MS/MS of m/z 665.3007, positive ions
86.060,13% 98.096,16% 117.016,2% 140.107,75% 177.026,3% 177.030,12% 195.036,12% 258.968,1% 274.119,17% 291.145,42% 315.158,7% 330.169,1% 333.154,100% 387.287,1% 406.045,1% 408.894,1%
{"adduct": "[2M+H]+", "formula": "C14H19F3N4O2", "fragments": "140.107 C8H14NO+, 98.096 C6H12N+, 86.060 C4H8NO+", "groups": "amide; pyrazole; trifluoromethyl", "smiles": "CC(=O)N1CCCC(NC(=O)c2cc(C(F)(F)F)n(C)n2)CC1", "instrument": "Bruker timsTOF Pro 2", "collision_energy": "60 eV", "ccs": "237.4"}
